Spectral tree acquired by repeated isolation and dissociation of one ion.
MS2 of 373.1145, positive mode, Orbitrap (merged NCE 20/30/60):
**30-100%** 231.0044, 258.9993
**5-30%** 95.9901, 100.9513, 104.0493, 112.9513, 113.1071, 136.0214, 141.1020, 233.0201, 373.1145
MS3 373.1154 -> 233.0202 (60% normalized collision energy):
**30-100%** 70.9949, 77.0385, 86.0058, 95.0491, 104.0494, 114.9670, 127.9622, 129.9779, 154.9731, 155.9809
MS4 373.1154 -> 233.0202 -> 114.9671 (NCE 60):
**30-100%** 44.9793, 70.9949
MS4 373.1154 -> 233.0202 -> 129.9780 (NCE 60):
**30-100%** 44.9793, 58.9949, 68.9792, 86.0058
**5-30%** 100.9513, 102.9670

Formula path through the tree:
C18H21N4OS2+ -(C7H12N2O)-> C11H9N2S2+
Question: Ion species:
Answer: [M+H]+
Question: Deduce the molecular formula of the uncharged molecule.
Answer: C18H20N4OS2
Question: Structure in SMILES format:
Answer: CNC1CCCN(C(=O)c2cc3sc(Nc4ccccc4)nc3s2)C1
